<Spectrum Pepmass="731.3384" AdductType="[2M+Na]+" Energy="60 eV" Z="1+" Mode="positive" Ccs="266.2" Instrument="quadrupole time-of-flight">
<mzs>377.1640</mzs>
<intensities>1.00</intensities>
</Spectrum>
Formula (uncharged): C21H23FN2O2.
